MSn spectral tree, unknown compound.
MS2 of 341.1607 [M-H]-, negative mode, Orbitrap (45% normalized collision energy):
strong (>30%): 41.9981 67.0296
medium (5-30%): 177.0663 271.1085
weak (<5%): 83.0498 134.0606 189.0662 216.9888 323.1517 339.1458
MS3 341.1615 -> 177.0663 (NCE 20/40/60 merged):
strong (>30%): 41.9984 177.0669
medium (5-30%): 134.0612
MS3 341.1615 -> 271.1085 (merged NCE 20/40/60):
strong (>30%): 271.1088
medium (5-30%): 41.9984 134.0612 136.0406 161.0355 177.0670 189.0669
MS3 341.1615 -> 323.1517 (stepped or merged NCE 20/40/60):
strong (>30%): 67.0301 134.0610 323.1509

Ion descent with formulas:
C18H21N4O3- -(C9H12N2O)-> C9H9N2O2-
C18H21N4O3- -(H2O)-> C18H19N4O2-
Best-fit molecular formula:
C18H22N4O3
Any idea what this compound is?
rac-N-[(1R,2R)-2-hydroxy-4-[(1H-pyrazol-1-yl)methyl]cyclopentyl]-2H,3H,4H-pyrano[2,3-b]pyridine-6-carboxamide
Proposed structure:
O=C(NC1CC(Cn2cccn2)CC1O)c1cnc2c(c1)CCCO2
